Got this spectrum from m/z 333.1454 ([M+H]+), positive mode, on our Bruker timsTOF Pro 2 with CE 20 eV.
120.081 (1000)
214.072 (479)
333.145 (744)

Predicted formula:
C17H20N2O5
Give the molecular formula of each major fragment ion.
214.072 C9H12NO5+; 120.081 C8H10N+
In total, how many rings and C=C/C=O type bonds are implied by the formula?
9
Notes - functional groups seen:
carboxylic acid; amide; lactam; benzene ring; morpholine
Record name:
4-[1-(4-methylphenyl)-5-oxopyrrolidine-3-carbonyl]morpholine-2-carboxylic acid
Identify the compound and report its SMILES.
Cc1ccc(N2CC(C(=O)N3CCOC(C(=O)O)C3)CC2=O)cc1
